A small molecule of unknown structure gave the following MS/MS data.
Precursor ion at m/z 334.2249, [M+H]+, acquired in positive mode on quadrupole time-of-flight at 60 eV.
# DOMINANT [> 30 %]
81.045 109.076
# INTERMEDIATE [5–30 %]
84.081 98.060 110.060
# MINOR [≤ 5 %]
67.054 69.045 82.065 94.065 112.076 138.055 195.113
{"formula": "C17H27N5O2", "groups": "amide, urea, piperidine, pyrrolidine, pyrazole", "smiles": "O=C(NCCCn1cccn1)C1CCN(C(=O)N2CCCC2)CC1", "name": "N-[3-(1H-pyrazol-1-yl)propyl]-1-(pyrrolidine-1-carbonyl)piperidine-4-carboxamide"}
